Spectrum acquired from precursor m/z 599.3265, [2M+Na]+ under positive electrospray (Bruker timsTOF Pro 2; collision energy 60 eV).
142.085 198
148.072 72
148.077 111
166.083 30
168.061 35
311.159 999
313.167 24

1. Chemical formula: C13H24N2O5
2. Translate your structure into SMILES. COCC(COC)NC(=O)N1CCC(C)C(C(=O)O)C1
